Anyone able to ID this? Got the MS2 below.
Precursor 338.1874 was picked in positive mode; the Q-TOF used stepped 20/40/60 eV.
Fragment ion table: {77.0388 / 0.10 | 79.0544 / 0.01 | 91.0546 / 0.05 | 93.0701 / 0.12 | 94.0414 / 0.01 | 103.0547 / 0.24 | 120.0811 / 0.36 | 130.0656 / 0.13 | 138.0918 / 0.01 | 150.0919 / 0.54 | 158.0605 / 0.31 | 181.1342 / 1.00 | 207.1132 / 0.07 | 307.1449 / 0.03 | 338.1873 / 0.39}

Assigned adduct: [M+H]+. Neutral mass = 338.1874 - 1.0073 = 337.1801 Da.
Candidates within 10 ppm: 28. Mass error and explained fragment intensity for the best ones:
C17H24FN3O3 -0.1 ppm, 99%
C20H23N3O2 +3.3 ppm, 100%
C17H27N3O2S -6.7 ppm, 99%
C13H20FN9O +7.8 ppm, 97%
Coverage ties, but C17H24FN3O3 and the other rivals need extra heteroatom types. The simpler C20H23N3O2 is right (+3.3 ppm; RDBE 11).
Which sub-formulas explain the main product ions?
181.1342 C10H17N2O+, loss of C10H7NO
158.0605 C10H8NO+, loss of C10H16N2O
150.0919 C9H12NO+, loss of C11H12N2O
130.0656 C9H8N+, loss of C11H16N2O2
120.0811 C8H10N+, loss of C12H14N2O2
103.0547 C8H7+, loss of C12H17N3O2
77.0388 C6H5+, loss of C14H19N3O2; phenyl
Fragmentation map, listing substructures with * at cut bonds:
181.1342 *N(C)Cc1ncc(C)c(OC)c1C
158.0605 *C(=O)c1cc2ccc(C)cc2[nH]1
150.0919 *Cc1ncc(C)c(OC)c1C
130.0656 *c1cc2ccc(C)cc2[nH]1
Taken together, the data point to COc1c(C)cnc(CN(C)C(=O)c2cc3ccc(C)cc3[nH]2)c1C (C20H23N3O2).
